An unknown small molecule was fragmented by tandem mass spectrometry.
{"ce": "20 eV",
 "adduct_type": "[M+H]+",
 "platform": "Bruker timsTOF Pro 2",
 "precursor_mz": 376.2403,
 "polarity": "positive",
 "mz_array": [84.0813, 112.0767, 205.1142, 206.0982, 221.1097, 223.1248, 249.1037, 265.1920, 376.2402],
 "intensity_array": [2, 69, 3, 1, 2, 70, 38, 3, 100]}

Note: [M+H]+ assumed; M = 376.2403 - 1.0073 = 375.2330 Da.
Only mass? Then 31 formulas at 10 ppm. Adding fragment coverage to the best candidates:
C22H34NO2P +0.8 ppm, 98%
C21H30FN3O2 +2.2 ppm, 100%
C13H29N9O4 -3.3 ppm, 98%
C24H29N3O +5.2 ppm, 97%
C14H27F2N9O +6.3 ppm, 97%
Product-ion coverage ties C21H30FN3O2 with C13H29N9O4; formula assigned as C21H30FN3O2 (+2.2 ppm, RDBE 8).
Diagnostic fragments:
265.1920 C15H25N2O2+, loss of C6H6FN
249.1037 C13H14FN2O2+, loss of C8H17N
223.1248 C12H16FN2O+, loss of C9H15NO
112.0767 C6H10NO+, loss of C15H21FN2O
For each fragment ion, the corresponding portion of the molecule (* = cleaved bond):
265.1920 *C(=O)C1CCN(C(=O)NCC2CCC(C)CC2)CC1
249.1037 *C(=O)N1CCC(C(=O)Nc2cccc(F)c2)CC1
223.1248 *N1CCC(C(=O)Nc2cccc(F)c2)CC1
Identified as CC1CCC(CNC(=O)N2CCC(C(=O)Nc3cccc(F)c3)CC2)CC1 (molecular formula C21H30FN3O2).
